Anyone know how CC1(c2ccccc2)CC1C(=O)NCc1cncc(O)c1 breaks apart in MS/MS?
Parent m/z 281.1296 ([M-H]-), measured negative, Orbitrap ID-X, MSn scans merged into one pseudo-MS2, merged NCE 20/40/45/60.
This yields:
41.9983; 18 CNO- / 94.0298; 10 C5H4NO- / 107.0376; 16 C6H5NO- / 121.0406; 14 C6H5N2O- / 122.0248; 11 / 123.0563; 31 C6H7N2O- / 149.0354; 13 C7H5N2O2- / 281.1296; 100 C17H17N2O2-
